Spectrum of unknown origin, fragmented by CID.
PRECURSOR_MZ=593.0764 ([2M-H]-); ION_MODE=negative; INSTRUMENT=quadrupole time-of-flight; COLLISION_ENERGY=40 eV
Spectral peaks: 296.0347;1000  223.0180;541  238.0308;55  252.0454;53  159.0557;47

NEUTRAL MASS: 297.0419
PRECURSOR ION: C22H21N6O10S2-
FRAGMENTS: 296.0347 C11H10N3O5S-, 223.0180 C9H7N2O3S-
FORMULA: C11H11N3O5S
RDBE: 8
GROUPS: carboxylic acid; sulfonamide; pyridine
SMILES: O=C(O)CNS(=O)(=O)c1cnc2onc(C3CC3)c2c1
